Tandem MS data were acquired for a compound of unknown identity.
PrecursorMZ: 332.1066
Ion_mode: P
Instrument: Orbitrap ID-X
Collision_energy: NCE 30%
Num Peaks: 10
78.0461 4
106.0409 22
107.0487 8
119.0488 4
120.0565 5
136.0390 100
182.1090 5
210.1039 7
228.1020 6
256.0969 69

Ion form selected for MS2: [M+H]+. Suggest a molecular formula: C16H17N3O3S. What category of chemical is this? Nitrobenzenes. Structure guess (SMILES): c1cc(OCc2ccc([N+](=O)[O-])cc2)ccc1CCSC(=N)N.
